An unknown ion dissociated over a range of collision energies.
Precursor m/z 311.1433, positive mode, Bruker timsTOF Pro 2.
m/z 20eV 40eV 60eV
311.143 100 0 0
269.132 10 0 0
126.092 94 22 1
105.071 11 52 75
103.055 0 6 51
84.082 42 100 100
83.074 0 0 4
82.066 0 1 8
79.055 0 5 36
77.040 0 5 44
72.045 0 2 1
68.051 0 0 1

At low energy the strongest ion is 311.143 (C15H23N2O3S+), but at high energy 84.082 (C5H10N+) outgrows it.
adduct: [M+H]+
fragments: 269.132 C13H21N2O2S+, 126.092 C7H12NO+, 105.071 C8H9+, 103.055 C8H7+, 84.082 C5H10N+, 79.055 C6H7+, 77.040 C6H5+
formula: C15H22N2O3S
smiles: CC(=O)N1CCC(NS(=O)(=O)CCc2ccccc2)CC1
